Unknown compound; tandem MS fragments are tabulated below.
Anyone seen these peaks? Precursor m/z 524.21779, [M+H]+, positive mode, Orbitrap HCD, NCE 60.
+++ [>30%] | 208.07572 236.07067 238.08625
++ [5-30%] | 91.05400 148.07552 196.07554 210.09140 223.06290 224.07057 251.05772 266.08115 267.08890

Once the [M+H]+ adduct is accounted for, M = 524.21779 - 1.0073 = 523.2105 Da.
Searched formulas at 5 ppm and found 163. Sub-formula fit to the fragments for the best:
C29H31F2N3O2S 0.0 ppm, 100%
C21H27F2N9O5 +0.4 ppm, 100%
C31H29N3O5 -0.4 ppm, 100%
C23H33N5O7S +0.8 ppm, 100%
Result: C31H29N3O5 (-0.4 ppm, RDBE 19). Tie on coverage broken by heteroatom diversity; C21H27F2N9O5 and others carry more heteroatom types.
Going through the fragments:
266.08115 C16H12NO3+, loss of C15H18N2O2
238.08625 C15H12NO2+, loss of C16H18N2O3
236.07067 C15H10NO2+, loss of C16H20N2O3
208.07572 C14H10NO+, loss of C17H20N2O4
196.07554 C13H10NO+, loss of C18H20N2O4
148.07552 C9H10NO+, loss of C22H20N2O4
91.05400 C7H7+, loss of C24H23N3O5; benzyl/tropylium
Into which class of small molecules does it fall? Diazanaphthalenes / Benzodiazines
Final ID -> N1(Cc2ccccc2)C(=O)c2c(O)cccc2NC1c1ccc(OC)c(COc2ccc(NC(C)=O)cc2)c1 | C31H29N3O5
